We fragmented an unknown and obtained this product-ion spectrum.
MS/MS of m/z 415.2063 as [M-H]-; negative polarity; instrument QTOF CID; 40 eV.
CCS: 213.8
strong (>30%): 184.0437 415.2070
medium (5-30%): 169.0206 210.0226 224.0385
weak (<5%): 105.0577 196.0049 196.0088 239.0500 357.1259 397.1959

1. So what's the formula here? C23H32N2O3S
2. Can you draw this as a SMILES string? Cc1ccc(S(C)(=O)=O)cc1NC(=O)CNC(c1ccc(C(C)C)cc1)C(C)C
